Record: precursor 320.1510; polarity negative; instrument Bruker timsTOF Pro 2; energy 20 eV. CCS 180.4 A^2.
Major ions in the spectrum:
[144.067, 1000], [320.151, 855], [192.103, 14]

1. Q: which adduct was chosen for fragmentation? [M-H]-
2. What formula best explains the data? C17H23NO5
3. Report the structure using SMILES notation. OC1(C(=O)O)CCN(C(=O)Cc2ccccc2OC(C)C)CC1
4. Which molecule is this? 4-hydroxy-1-{2-[2-(propan-2-yloxy)phenyl]acetyl}piperidine-4-carboxylic acid
